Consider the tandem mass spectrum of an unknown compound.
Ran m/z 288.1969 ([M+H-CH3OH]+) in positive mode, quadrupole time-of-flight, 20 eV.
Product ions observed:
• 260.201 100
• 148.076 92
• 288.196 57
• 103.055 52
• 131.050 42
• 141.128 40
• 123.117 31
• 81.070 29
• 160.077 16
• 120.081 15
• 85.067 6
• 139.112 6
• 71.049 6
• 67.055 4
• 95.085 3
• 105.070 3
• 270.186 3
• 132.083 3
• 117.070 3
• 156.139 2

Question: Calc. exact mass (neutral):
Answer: 319.2147
Question: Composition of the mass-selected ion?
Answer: C18H26NO2+
Question: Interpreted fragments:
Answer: 260.201 C17H26NO+, 148.076 C9H10NO+, 141.128 C9H17O+, 131.050 C9H7O+, 103.055 C8H7+
Question: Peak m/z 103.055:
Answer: C8H7+
Question: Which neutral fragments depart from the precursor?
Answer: CO (carbon monoxide) to 260.201
Question: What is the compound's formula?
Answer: C19H29NO3
Question: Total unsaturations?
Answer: 6
Question: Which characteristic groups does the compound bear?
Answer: amide; methoxy; benzene ring
Question: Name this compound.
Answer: 2-methoxy-2-phenyl-N-{[2-(propan-2-yl)oxan-3-yl]methyl}propanamide
Question: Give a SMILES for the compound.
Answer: COC(C)(C(=O)NCC1CCCOC1C(C)C)c1ccccc1
